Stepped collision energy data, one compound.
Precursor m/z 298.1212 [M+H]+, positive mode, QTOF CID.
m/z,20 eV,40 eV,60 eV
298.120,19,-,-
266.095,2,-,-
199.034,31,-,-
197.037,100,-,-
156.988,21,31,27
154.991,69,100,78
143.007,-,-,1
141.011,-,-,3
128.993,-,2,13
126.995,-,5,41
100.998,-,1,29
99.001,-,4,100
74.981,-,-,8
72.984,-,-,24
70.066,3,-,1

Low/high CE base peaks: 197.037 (C10H10ClO2+) / 99.001 (C5H4Cl+).
1. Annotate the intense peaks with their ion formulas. 197.037 C10H10ClO2+; 154.991 C7H4ClO2+; 126.995 C6H4ClO+; 99.001 C5H4Cl+
2. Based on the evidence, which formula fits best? C15H20ClNO3
3. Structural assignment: C1CC(COC)N1C(=O)c1ccc(OC(C)C)cc1Cl
